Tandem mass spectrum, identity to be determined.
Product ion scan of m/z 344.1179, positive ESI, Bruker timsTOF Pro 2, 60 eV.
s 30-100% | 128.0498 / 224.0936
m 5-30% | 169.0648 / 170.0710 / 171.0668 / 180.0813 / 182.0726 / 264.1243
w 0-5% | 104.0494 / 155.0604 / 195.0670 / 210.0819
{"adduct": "[M+H]+", "formula": "C16H17N5O2S", "smiles": "CS(=O)(=O)C1CCN(c2cc(-c3ccccc3)nc3ncnn23)C1", "name": "3-methanesulfonyl-1-{5-phenyl-[1,2,4]triazolo[1,5-a]pyrimidin-7-yl}pyrrolidine"}
